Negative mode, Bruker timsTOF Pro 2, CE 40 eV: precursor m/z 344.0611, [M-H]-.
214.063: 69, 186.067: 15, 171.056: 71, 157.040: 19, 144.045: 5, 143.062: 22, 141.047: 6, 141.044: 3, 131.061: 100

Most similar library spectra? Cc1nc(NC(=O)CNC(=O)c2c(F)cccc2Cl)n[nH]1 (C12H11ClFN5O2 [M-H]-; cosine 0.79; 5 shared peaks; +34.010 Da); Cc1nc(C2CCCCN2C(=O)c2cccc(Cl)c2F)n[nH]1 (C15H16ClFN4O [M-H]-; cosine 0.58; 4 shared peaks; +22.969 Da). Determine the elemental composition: C17H13ClFN3O2. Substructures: amide; benzene ring; indole; aryl fluoride; aryl chloride. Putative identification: 2-[(2-chloro-6-fluorophenyl)formamido]-N-(1H-indol-4-yl)acetamide. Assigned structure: O=C(CNC(=O)c1c(F)cccc1Cl)Nc1cccc2[nH]ccc12.
